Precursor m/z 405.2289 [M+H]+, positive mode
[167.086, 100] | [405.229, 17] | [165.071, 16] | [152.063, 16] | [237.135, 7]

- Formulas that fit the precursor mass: C24H28N4O2 (+1.0 ppm), C21H32ClF3N2 (+2.5 ppm), C22H33N2O3P (-3.1 ppm), C14H34FN4O6P (+4.0 ppm), C18H30F2N4O4 (-4.7 ppm); 77 CHNOPSFCl formulas within 10 ppm
- What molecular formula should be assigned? C24H28N4O2
- Annotate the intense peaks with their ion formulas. 237.135 C11H17N4O2+, 167.086 C13H11+, 165.071 C13H9+
- Compute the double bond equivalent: 13
- Output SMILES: NC(=O)c1c[nH]nc1C1CCCN(CCOC(c2ccccc2)c2ccccc2)C1
- Which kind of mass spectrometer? Bruker timsTOF Pro 2
- Energy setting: 20/40/60 eV combined
- Collision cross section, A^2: 199.0
